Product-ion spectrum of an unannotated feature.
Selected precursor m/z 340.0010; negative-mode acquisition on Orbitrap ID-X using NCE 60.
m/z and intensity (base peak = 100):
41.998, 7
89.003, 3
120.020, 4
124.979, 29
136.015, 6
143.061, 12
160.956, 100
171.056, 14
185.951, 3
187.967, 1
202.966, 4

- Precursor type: [M-H]-
- Assigned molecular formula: C12H9Cl2N5O3
- Identify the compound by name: 4-{5-[1-(2,4-dichlorophenoxy)ethyl]-1,2,4-oxadiazol-3-yl}-1,2,5-oxadiazol-3-amine
- Can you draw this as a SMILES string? CC(Oc1ccc(Cl)cc1Cl)c1nc(-c2nonc2N)no1
